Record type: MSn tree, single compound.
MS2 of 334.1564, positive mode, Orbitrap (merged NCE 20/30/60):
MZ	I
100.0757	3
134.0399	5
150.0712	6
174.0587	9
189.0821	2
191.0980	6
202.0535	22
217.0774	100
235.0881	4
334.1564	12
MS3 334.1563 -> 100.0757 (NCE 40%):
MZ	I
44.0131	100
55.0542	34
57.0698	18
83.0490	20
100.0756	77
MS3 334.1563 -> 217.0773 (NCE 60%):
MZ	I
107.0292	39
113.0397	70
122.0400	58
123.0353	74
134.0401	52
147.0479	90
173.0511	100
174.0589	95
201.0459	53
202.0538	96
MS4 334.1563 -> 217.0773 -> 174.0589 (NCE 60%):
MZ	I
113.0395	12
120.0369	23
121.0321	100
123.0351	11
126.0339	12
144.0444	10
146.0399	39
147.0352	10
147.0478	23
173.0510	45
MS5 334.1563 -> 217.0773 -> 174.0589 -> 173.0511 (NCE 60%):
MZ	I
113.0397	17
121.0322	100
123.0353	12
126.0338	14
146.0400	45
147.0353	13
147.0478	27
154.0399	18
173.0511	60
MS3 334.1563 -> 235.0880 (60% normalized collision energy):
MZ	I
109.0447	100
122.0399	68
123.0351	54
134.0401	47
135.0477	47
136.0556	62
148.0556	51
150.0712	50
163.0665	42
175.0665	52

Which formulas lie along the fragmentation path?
C17H21FN3O3+ -(C12H11FN2O2)-> C5H10NO+
C17H21FN3O3+ -(C5H11NO2)-> C12H10FN2O+ -(C2H3O)-> C10H7FN2+ -(H)-> C10H6FN2+
{"adduct": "[M+H]+", "formula": "C17H20FN3O3", "smiles": "CCc1c(C(=O)NCC(C)CC(=O)O)cnn1-c1ccc(F)cc1"}
